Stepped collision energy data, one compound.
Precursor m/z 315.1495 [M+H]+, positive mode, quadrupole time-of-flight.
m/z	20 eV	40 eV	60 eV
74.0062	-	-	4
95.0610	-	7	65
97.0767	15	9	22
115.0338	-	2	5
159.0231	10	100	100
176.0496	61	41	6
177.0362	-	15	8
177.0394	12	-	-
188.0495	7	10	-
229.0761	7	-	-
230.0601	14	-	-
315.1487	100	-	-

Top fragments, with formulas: 230.0601 C8H12N3O3S+; 188.0495 C6H10N3O2S+; 97.0767 C5H9N2+; 95.0610 C5H7N2+. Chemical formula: C13H22N4O3S. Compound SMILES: Cc1nc(S(=O)(=O)NCCC(=O)NCC2CCC2)cn1C.
